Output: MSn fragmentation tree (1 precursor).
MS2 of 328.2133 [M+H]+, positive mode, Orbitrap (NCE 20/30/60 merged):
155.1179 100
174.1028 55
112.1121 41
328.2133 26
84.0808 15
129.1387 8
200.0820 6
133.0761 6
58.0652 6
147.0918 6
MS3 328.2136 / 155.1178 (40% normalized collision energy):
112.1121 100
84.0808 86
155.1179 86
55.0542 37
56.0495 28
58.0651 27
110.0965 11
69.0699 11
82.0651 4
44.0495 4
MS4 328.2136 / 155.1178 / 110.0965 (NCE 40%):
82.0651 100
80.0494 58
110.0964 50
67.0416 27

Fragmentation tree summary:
C18H26N5O+, minus C10H11N3 gives C8H15N2O+, minus CH3NO gives C7H12N+
Question: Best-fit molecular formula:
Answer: C18H25N5O
Question: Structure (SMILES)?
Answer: c1ccc(-n2nccc2NC(=O)NC2CCN(CC)CC2)c(C)c1
